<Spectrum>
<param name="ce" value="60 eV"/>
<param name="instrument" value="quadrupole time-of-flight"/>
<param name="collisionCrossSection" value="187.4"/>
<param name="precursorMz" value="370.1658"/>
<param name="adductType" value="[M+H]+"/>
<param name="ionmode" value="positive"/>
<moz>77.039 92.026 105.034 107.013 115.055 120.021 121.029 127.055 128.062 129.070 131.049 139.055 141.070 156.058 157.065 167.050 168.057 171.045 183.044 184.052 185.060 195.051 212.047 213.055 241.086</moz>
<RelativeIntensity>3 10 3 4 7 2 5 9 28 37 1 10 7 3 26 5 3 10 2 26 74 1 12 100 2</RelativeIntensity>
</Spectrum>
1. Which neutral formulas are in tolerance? C21H23NO5 (+2.4 ppm), C12H28N5O4PS (-3.9 ppm), C9H23F4N7O2S (+4.1 ppm), C21H24ClN3O (-6.1 ppm), C15H28ClNO7 (+8.4 ppm); 66 CHNOPSFCl formulas within 10 ppm
2. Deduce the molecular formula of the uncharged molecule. C21H23NO5
3. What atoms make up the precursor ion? C21H24NO5+
4. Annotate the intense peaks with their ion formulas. 213.055 C13H9O3+; 185.060 C12H9O2+; 184.052 C12H8O2+; 171.045 C11H7O2+; 157.065 C11H9O+
5. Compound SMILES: CCOc1ccccc1Oc1ccccc1C(=O)N1CCC(C(=O)O)CC1
